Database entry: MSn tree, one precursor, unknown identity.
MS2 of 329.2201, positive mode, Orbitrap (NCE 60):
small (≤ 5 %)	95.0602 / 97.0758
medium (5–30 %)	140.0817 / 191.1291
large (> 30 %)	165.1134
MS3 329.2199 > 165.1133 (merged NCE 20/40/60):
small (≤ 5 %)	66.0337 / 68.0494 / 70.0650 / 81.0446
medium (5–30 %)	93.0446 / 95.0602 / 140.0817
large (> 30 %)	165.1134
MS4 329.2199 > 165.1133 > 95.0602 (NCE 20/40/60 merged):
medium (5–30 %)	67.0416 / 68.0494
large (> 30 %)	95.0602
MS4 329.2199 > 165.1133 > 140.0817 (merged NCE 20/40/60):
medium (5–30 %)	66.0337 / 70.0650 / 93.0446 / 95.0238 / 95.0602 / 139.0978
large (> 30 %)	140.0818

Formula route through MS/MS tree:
C16H25N8+ -(C8H12N4)-> C8H13N4+
1. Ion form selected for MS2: [M+H]+
2. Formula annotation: C16H24N8
3. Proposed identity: 2-{4-[4-(dimethylamino)pyrimidin-2-yl]piperazin-1-yl}-N,N-dimethylpyrimidin-4-amine
4. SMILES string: CN(C)c1ccnc(N2CCN(c3nccc(N(C)C)n3)CC2)n1
